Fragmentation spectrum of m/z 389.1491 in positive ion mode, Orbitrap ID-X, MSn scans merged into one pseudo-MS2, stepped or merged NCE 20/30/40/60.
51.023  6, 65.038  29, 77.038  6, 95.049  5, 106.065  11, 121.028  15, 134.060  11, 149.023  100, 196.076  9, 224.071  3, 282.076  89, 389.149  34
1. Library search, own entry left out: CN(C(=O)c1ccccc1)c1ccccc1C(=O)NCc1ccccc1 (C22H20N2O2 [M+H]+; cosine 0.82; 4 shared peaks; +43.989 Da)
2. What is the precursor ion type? [M+H]+
3. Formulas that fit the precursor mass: C23H20N2O4 (-1.2 ppm), C16H25F4O4P (-2.2 ppm), C14H28O10S (+3.9 ppm); 66 CHNOPSFCl formulas within 5 ppm
4. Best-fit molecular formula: C23H20N2O4
5. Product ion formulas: 282.076 C16H12NO4+; 149.023 C8H5O3+; 65.038 C5H5+
6. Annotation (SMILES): Cc1ccc(C(=O)N(C)c2ccccc2)cc1NC(=O)c1ccc2c(c1)OCO2
